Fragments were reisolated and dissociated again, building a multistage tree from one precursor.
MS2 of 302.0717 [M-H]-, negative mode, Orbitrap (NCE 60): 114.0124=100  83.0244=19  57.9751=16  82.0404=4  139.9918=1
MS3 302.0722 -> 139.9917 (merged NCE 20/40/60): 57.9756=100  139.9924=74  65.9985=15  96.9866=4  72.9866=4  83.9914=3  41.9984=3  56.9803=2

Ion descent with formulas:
C13H12N5O2S- -(C9H10N2O)-> C4H2N3OS-
- Suggest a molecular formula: C13H13N5O2S
- Translate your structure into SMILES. CC(=O)Nc1nnc(CC(=O)NN=Cc2ccccc2)s1
- Compound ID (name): N-{5-[2-(2-benzylidenehydrazino)-2-oxoethyl]-1,3,4-thiadiazol-2-yl}acetamide
